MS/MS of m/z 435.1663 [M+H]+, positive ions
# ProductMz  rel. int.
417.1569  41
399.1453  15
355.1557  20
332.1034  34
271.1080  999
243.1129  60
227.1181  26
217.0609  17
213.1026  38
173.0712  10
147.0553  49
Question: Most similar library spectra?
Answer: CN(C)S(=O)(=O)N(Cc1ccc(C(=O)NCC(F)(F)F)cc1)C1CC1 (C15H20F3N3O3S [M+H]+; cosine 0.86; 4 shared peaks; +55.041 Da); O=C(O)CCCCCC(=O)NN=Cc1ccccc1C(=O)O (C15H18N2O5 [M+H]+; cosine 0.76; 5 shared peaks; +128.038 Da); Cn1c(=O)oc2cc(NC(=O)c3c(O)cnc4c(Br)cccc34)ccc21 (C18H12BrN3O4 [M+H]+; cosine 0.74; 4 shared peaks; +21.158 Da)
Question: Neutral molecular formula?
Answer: C23H22N4O5
Question: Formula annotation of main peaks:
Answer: 417.1569 C23H21N4O4+; 332.1034 C19H14N3O3+; 271.1080 C15H15N2O3+; 243.1129 C14H15N2O2+; 213.1026 C13H13N2O+; 147.0553 C8H7N2O+
Question: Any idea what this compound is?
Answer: Tryptoquivaline Q
Question: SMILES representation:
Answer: CC1(C)NC2N(C1=O)c1ccccc1C2(O)CC(C(=O)O)n1cnc2ccccc2c1=O
Question: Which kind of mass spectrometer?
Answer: Orbitrap ID-X
Question: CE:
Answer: NCE 20%
